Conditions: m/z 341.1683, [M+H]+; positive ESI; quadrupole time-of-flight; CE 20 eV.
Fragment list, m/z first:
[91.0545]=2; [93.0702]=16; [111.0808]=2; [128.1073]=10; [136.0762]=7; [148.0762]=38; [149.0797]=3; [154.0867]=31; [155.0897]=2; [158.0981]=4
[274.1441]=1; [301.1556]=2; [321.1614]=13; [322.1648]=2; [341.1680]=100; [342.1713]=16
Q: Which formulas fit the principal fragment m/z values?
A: 154.0867 C8H12NO2+, 148.0762 C9H10NO+, 93.0702 C7H9+
Q: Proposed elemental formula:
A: C17H22F2N2O3
Q: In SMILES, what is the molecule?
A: O=C(NCCc1ccccc1OC(F)F)N1C2CCC1CC(O)C2
